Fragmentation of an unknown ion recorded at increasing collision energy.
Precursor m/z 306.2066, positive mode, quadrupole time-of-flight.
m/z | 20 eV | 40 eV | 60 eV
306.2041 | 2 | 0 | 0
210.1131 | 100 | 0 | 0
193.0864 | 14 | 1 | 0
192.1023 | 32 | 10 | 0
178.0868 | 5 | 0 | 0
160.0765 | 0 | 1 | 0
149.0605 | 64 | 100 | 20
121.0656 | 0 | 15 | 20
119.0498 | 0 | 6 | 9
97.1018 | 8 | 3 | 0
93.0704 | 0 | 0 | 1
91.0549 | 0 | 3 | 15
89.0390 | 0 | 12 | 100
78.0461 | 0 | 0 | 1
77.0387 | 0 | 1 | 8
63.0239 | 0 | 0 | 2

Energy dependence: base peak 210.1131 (C11H16NO3+) at low CE -> 89.0390 (C7H5+) at high CE.
{"adduct": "[M+H]+", "fragments": "210.1131 C11H16NO3+; 193.0864 C11H13O3+; 192.1023 C11H14NO2+; 149.0605 C9H9O2+; 121.0656 C8H9O+; 91.0549 C7H7+; 89.0390 C7H5+", "formula": "C18H27NO3", "smiles": "COCc1cccc(C(=O)NCCOC2CCCCC2C)c1"}
